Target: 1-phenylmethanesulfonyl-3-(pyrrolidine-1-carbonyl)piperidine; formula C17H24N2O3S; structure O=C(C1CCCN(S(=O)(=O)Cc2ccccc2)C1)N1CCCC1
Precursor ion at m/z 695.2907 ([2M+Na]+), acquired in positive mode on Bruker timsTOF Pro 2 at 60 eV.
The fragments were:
big peaks (above 30% of base peak) at m/z 359.140 [C17H24N2NaO3S+].
small peaks (below 5%) at m/z 148.074 [C7H11NNaO+], 162.090 [C8H13NNaO+], 203.116 [C10H16N2NaO+].
